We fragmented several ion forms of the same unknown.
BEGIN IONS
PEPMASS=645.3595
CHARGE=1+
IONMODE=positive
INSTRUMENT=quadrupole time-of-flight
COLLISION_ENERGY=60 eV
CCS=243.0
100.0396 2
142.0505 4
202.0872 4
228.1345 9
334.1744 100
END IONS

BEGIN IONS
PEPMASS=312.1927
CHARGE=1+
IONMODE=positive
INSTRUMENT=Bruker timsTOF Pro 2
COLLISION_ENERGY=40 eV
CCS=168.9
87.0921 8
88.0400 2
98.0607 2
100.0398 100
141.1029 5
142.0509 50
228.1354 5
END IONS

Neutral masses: 311.1851 from 645.3595 as [2M+Na]+, 311.1854 from 312.1927 as [M+H]+.
formula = C15H25N3O4
fragments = from the [2M+Na]+ precursor, 334.1744 C15H25N3NaO4+; 228.1345 C10H18N3O3+; 142.0505 C6H8NO3+
smiles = CC(C)(C)C(=O)N1CCN(C(=O)CCN2CCOC2=O)CC1
